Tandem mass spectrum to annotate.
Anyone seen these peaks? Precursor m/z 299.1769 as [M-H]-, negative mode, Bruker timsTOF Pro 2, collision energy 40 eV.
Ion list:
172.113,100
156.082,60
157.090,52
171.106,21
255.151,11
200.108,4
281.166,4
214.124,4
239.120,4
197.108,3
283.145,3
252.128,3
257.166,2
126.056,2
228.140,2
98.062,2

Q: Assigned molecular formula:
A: C18H24N2O2
Q: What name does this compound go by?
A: 5-tert-butyl-N-[1-(1-hydroxyethyl)cyclopropyl]-1H-indole-2-carboxamide
Q: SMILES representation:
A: c12cc(C(C)(C)C)ccc1[nH]c(C(=O)NC1(C(C)O)CC1)c2
